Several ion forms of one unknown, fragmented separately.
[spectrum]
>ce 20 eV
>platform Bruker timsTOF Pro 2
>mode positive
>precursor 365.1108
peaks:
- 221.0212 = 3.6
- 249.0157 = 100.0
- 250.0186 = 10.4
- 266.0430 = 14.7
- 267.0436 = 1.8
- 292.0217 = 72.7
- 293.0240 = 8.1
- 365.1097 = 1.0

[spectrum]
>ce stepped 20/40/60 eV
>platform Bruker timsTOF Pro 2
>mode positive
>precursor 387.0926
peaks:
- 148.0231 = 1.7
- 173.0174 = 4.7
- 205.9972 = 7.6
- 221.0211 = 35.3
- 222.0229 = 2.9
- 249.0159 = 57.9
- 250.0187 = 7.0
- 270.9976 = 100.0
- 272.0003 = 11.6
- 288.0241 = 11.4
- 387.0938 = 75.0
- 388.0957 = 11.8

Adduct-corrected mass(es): 364.1035 from 365.1108 as [M+H]+; 364.1034 from 387.0926 as [M+Na]+.
Formula	C16H20N4O2S2
Fragments	from the [M+H]+ precursor, 292.0217 C12H10N3O2S2+; 266.0430 C11H12N3OS2+; 249.0157 C11H9N2OS2+; 221.0212 C10H9N2S2+
Smiles	O=C(NC(=O)CSc1ncnc2sc3c(c12)CCC3)NC(C)(C)C
